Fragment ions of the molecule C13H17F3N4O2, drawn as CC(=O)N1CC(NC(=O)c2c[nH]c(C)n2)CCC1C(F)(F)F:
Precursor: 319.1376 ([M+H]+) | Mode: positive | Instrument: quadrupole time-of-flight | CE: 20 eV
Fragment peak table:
319.138 | 100 "C13H18F3N4O2+" / 277.128 | 88 "C11H16F3N4O+" / 109.040 | 17 / 152.069 | 13 "C6H9F3N+" / 194.080 | 5 "C8H11F3NO+" / 126.067 | 5 "C5H8N3O+" / 259.117 | 3 "C11H14F3N4+"
